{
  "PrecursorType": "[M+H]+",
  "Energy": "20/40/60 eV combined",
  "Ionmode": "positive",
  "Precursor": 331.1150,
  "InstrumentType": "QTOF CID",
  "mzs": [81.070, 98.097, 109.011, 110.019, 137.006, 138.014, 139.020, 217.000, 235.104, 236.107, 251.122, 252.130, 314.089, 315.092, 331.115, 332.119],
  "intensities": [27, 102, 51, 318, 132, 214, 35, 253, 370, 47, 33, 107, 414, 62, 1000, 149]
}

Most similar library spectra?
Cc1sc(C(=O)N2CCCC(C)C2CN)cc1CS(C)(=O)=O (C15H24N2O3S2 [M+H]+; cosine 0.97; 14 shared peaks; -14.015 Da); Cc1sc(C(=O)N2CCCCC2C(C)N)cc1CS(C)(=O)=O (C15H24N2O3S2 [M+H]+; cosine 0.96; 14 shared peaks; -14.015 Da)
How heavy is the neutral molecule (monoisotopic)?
330.1072
Provide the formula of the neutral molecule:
C14H22N2O3S2
Fragment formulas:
314.089 C14H20NO3S2+, 252.130 C13H20N2OS+, 235.104 C13H17NOS+, 217.000 C8H9O3S2+, 138.014 C7H6OS+, 137.006 C7H5OS+, 110.019 C6H6S+, 98.097 C6H12N+
Detected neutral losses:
H3N (ammonia) to 314.089
Can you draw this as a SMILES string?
Cc1sc(C(=O)N2CCCCC2CN)cc1CS(C)(=O)=O
